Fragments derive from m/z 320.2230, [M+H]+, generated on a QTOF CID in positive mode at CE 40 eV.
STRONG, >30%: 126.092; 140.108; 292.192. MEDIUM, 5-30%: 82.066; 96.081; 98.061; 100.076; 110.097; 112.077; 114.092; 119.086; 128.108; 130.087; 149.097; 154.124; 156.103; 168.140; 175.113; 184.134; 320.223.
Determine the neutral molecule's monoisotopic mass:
319.2147
Determine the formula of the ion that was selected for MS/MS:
C19H30NO3+
Neutral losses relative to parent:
C2H4 (ethylene) to 292.192
Neutral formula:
C19H29NO3
Putative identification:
1-{5-oxa-8-azaspiro[3.5]nonan-8-yl}-3-(2,3,6-trimethylphenoxy)propan-2-ol
Any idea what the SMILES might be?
Cc1ccc(C)c(OCC(O)CN2CCOC3(CCC3)C2)c1C
